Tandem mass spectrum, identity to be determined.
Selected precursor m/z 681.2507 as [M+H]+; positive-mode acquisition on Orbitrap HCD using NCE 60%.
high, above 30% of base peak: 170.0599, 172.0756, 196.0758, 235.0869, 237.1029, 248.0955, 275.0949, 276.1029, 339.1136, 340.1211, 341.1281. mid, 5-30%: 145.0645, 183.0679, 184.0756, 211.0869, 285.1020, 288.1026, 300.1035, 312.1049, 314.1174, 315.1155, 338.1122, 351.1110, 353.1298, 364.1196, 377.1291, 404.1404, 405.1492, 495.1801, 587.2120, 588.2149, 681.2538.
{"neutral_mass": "680.2424", "precursor_ion": "C44H33N4O4+", "formula": "C44H32N4O4", "smiles": "Oc1cccc(-c2c3nc(c(-c4cccc(O)c4)c4ccc([nH]4)c(-c4cccc(O)c4)c4nc(c(-c5cccc(O)c5)c5ccc2[nH]5)CC4)C=C3)c1", "name": "Temoporfin"}
